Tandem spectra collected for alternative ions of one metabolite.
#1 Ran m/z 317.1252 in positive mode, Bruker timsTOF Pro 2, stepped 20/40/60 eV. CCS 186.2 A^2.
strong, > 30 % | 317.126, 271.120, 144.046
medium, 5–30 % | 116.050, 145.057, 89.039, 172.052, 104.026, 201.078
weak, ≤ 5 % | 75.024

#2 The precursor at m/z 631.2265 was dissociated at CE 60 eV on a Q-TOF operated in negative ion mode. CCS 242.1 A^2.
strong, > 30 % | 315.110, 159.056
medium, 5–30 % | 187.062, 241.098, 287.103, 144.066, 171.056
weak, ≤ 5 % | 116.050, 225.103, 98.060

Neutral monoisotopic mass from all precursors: 316.1179 from 317.1252 as [M+H]+, 316.1169 from 631.2265 as [2M-H]-.
- Which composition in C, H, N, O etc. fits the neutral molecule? C15H16N4O4
- Note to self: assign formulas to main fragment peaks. from the [2M-H]- precursor, 315.110 C15H15N4O4-, 187.062 C9H7N4O-, 144.066 C6H10NO3-
- Molecular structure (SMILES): O=C(c1ccc(-n2ccnn2)cc1)N1CCC(O)(C(=O)O)CC1
